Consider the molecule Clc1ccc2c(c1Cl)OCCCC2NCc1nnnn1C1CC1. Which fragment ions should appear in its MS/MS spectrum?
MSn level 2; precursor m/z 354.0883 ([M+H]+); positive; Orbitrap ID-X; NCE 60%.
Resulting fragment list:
high: [145.0648 180.0338]
mid: [158.9764 111.0665 151.0310 174.9714 179.0261 115.0543 144.0571 116.0621 58.0651]
low: [140.0931]
